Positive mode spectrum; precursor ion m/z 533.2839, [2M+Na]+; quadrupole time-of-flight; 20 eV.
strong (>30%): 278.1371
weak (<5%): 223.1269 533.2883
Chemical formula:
C13H21NO4
